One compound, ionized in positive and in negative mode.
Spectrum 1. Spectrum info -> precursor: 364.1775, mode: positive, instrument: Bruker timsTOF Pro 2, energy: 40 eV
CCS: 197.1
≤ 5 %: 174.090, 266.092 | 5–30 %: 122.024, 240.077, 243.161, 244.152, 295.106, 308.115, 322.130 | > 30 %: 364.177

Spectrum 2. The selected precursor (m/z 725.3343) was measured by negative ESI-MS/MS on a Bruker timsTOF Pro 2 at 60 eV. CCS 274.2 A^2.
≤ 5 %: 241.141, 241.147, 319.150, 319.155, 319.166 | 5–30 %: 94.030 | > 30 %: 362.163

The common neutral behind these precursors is 363.1702 from 364.1775 as [M+H]+; 363.1708 from 725.3343 as [2M-H]-.
What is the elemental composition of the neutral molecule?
C20H21N5O2
What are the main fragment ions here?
from the [2M-H]- precursor, 362.163 C20H20N5O2-; 241.147 C14H17N4-; 94.030 C5H4NO-
Proper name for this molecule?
6-oxo-N-(4-{5H,6H,7H,8H,9H,10H-[1,2,4]triazolo[4,3-a]azocin-3-yl}phenyl)-1,6-dihydropyridine-3-carboxamide
Enter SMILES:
O=C(Nc1ccc(-c2nnc3n2CCCCCC3)cc1)c1ccc(=O)[nH]c1
